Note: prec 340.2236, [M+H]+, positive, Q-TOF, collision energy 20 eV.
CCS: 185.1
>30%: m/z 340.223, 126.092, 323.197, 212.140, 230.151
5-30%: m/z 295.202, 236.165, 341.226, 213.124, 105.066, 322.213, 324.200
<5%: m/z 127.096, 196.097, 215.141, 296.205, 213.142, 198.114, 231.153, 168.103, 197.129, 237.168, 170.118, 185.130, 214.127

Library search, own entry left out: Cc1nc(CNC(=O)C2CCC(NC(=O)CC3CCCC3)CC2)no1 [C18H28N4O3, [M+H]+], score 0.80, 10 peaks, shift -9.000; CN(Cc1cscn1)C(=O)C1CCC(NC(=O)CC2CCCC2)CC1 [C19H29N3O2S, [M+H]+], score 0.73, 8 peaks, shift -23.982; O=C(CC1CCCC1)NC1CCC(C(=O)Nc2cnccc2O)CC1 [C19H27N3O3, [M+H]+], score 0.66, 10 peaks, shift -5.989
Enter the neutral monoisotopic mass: 339.2158
What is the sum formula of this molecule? C17H29N3O4
Structure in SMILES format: NC(=O)C(O)CNC(=O)C1CCC(NC(=O)CC2CCCC2)CC1
